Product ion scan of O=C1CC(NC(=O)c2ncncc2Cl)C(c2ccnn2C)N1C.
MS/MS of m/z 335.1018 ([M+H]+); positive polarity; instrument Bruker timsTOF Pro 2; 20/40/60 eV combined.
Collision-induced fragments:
INTENSE [>30%]: 112.991, 162.067, 178.098, 190.062, 253.049, 304.060, 335.102
MODERATE [5-30%]: 276.065
Ion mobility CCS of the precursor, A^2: 180.4
